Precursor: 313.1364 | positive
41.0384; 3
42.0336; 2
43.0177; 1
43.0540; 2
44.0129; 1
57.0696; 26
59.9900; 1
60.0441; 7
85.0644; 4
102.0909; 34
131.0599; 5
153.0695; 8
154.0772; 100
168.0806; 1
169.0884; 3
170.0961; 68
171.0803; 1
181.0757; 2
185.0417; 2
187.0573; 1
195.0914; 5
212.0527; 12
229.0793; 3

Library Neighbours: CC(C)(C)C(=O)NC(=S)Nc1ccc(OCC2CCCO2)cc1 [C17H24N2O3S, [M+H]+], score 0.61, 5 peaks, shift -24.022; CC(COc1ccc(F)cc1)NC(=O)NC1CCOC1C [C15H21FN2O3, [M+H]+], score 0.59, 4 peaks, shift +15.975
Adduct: [M+H]+
Candidate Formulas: C18H20N2OS (-1.6 ppm), C15H18F2N2O3 (+1.8 ppm), C13H20F4N2S (+2.5 ppm), C11H17FN8S (+3.3 ppm), C13H23F2O4P (-3.5 ppm); 18 CHNOPSFCl formulas within 5 ppm
Formula: C18H20N2OS
Precursor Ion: C18H21N2OS+
Smiles: CC(C)CC(=O)NC(=S)Nc1ccc2c3c(cccc13)CC2
Name: N-(1,2-dihydroacenaphthylen-5-ylcarbamothioyl)-3-methylbutanamide
Instrument: Orbitrap ID-X
Collision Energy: NCE 60
